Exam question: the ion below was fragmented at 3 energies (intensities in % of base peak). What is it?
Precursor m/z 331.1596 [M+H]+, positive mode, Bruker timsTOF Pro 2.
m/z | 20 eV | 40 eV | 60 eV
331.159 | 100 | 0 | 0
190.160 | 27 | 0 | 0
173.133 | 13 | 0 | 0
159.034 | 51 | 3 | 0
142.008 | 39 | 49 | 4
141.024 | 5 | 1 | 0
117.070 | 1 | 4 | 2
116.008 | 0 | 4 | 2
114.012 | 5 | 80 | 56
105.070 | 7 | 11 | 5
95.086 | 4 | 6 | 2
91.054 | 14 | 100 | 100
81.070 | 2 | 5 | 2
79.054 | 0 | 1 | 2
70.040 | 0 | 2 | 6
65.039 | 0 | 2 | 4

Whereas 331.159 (C17H23N4OS+) is the most intense fragment under gentle conditions, 91.054 (C7H7+) prevails under harsh ones.
Product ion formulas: 190.160 C13H20N+; 173.133 C13H17+; 159.034 C4H7N4OS+; 142.008 C4H4N3OS+; 114.012 C3H4N3S+; 105.070 C8H9+; 91.054 C7H7+. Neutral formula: C17H22N4OS. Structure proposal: O=C(CSc1nnc[nH]1)NC1CCCCC1Cc1ccccc1. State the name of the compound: N-(2-benzylcyclohexyl)-2-(4H-1,2,4-triazol-3-ylsulfanyl)acetamide.
